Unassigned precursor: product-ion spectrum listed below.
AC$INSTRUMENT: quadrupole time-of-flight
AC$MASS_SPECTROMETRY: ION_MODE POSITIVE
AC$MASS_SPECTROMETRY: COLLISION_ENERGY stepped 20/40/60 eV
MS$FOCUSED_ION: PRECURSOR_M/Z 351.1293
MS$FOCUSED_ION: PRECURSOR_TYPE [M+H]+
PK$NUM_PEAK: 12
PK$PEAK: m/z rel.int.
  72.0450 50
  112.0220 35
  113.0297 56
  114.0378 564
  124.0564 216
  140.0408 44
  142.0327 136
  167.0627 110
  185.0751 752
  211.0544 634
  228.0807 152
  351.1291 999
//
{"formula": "C16H19FN4O2S", "groups": "urea, pyridine, morpholine, thiazole, aryl fluoride", "smiles": "Cc1csc(C2CN(C(=O)NC(C)c3cncc(F)c3)CCO2)n1", "name": "N-[1-(5-fluoropyridin-3-yl)ethyl]-2-(4-methyl-1,3-thiazol-2-yl)morpholine-4-carboxamide"}
